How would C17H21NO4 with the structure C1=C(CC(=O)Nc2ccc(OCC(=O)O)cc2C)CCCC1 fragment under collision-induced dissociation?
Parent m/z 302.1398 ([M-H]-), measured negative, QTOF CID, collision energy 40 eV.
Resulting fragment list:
107.037, 4.5; 121.052, 25.3; 122.060, 12.9 [C7H8NO-]; 134.024, 4.9 [C7H4NO2-]; 148.040, 8.8 [C8H6NO2-]; 244.134, 100.0 [C15H18NO2-]
Ion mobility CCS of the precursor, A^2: 248.4
